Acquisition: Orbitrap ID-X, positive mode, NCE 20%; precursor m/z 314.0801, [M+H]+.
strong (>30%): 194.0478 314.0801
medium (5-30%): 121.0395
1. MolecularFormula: C15H12ClN5O
2. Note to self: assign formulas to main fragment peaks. 194.0478 C9H9ClN3+; 121.0395 C6H5N2O+
3. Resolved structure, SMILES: Cc1nc(C(=O)Nc2cccnc2)nn1-c1cccc(Cl)c1
